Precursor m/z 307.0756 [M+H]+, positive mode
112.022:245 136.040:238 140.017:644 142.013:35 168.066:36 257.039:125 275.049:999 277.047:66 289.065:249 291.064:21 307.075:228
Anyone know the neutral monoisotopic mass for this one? 306.0674
So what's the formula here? C14H14N2O4S
Peak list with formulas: 289.065 C14H13N2O3S+, 275.049 C13H11N2O3S+, 257.039 C13H9N2O2S+, 168.066 C8H10NO3+, 140.017 C6H6NOS+, 136.040 C7H6NO2+, 112.022 C5H6NS+
From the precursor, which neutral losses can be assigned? H2O (water) to 289.065, CH4O (methanol) to 275.049
Structure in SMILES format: COC(=O)c1cccc(NC(=O)Cc2csc(C)n2)c1O
Instrument: Bruker timsTOF Pro 2
CE: 20 eV
CCS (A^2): 171.9
